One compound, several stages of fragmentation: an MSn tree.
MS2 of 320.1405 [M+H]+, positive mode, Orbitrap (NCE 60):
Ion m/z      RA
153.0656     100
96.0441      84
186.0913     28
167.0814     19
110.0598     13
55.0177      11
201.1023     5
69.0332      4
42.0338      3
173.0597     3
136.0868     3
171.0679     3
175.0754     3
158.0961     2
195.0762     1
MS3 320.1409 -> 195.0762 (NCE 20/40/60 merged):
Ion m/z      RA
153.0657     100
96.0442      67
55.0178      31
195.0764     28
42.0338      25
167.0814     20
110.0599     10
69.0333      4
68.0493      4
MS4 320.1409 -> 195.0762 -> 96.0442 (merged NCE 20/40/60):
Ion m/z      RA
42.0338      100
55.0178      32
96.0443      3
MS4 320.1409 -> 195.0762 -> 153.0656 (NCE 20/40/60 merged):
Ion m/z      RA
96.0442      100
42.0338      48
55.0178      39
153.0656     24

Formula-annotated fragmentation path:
C16H19FN3O3+ -(C7H8FN)-> C9H11N2O3+ -(C2H2O)-> C7H9N2O2+
{"formula": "C16H18FN3O3", "smiles": "Cc1ccc(NC(=O)CCc2c(C)[nH]c(=O)n(C)c2=O)cc1F"}
